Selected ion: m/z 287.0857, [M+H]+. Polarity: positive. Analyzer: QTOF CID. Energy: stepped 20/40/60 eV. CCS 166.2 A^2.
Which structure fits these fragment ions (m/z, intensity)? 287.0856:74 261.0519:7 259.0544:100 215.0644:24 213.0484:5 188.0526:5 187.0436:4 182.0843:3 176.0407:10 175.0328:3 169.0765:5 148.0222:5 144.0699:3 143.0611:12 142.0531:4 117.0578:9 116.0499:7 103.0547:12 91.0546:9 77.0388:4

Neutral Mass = 286.0776
Precursor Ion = C15H15N2O2S+
Fragments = 259.0544 C13H11N2O2S+, 215.0644 C12H11N2S+, 213.0484 C12H9N2S+, 77.0388 C6H5+
Neutral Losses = C2H4 (ethylene) to 259.0544
Diagnostic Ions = 77.0388 = phenyl
Formula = C15H14N2O2S
Rdbe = 10
Groups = ester, benzene ring, imidazole, thiazole
Name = ethyl 3-methyl-6-phenylimidazo[2,1-b][1,3]thiazole-2-carboxylate
Smiles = CCOC(=O)c1sc2nc(-c3ccccc3)cn2c1C
